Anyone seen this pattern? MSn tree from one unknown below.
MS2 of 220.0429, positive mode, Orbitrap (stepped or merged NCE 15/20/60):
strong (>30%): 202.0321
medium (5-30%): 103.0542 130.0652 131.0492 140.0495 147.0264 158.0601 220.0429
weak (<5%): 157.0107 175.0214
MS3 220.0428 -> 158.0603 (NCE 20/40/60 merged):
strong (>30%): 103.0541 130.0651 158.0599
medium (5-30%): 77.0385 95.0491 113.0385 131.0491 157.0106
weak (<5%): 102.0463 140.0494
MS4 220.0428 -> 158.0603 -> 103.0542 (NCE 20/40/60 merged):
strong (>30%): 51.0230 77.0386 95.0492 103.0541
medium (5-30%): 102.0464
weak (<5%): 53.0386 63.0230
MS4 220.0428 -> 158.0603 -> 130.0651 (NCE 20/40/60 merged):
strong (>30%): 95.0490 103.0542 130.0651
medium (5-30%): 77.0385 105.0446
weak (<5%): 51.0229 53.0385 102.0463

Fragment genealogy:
C11H10NO2S+ -(CH2OS)-> C10H8NO+ -(C2HNO)-> C8H7+
C11H10NO2S+ -(CH2OS)-> C10H8NO+ -(CO)-> C9H8N+
1. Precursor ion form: [M+H]+
2. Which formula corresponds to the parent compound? C11H9NO2S
3. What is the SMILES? c1ccccc1Cc1scnc1C(=O)O
